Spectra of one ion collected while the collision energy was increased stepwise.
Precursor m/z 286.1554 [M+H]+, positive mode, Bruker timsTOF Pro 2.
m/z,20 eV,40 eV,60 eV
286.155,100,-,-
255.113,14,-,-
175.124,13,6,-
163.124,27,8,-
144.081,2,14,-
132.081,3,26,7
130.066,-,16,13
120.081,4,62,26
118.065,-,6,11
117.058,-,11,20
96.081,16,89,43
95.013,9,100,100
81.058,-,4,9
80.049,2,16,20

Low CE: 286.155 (C16H20N3O2+) most intense. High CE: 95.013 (C5H3O2+) most intense.
Best-fit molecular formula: C16H19N3O2. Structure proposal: CN1CCC(CNC(=O)c2ccco2)C1c1cccnc1.
